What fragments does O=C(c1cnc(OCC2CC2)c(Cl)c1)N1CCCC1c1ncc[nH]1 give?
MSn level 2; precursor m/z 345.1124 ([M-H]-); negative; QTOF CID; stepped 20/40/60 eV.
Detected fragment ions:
m/e:
345.113 225.044 127.991 119.062 117.046 107.062
RA:
100 53 4 47 10 23
annotation:
[C17H18ClN4O2-] [C10H10ClN2O2-] [C5H3ClNO-] [C7H7N2-] [C7H5N2-] [C6H7N2-]
